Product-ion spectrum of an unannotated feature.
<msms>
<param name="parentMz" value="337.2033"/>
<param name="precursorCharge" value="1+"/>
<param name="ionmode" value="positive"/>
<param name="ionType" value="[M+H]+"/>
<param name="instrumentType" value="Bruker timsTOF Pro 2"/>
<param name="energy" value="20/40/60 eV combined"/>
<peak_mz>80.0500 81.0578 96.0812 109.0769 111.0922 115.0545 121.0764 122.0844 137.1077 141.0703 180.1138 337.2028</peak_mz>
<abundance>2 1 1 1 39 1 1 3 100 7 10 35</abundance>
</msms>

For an [M+H]+ ion, the uncharged species has mass 337.2033 - 1.0073 = 336.1960 Da.
At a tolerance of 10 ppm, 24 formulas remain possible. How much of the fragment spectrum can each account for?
C17H25FN4O2 -0.4 ppm, 100%
C20H24N4O +3.0 ppm, 100%
C10H22F2N10O +4.2 ppm, 99%
C17H28N4OS -7.0 ppm, 100%
Result: C20H24N4O (+3.0 ppm, RDBE 11). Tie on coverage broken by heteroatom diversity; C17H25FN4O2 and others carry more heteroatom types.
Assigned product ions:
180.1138 C9H14N3O+, loss of C11H11N
141.0703 C11H9+, loss of C9H16N4O
137.1077 C8H13N2+, loss of C12H12N2O
111.0922 C6H11N2+, loss of C14H14N2O
Possible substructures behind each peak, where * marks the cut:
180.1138 *C(=O)NC(C)c1c(C)nn(C)c1C
141.0703 *Cc1cccc2ccccc12
137.1077 *C(C)c1c(C)nn(C)c1C
111.0922 *c1c(C)nn(C)c1C
Match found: C20H24N4O / c1cccc2cccc(CNC(=O)NC(C)c3c(C)nn(C)c3C)c12
